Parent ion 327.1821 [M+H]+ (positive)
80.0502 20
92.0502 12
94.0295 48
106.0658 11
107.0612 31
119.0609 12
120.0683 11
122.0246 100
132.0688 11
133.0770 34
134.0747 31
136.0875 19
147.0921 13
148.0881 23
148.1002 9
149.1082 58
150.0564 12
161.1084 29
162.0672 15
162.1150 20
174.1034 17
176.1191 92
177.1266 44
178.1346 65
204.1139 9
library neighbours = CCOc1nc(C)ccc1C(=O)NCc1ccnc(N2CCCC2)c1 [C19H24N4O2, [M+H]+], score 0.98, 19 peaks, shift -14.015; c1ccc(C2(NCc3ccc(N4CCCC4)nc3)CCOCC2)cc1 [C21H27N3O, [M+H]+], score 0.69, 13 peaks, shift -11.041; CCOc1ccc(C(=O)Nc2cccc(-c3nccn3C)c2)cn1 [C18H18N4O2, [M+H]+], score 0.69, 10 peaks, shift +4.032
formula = C18H22N4O2
groups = amide, pyridine, pyrrolidine
smiles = CCOc1ncccc1C(=O)NCc1ccnc(N2CCCC2)c1
instrument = Bruker timsTOF Pro 2
collision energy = 60 eV
ccs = 185.2
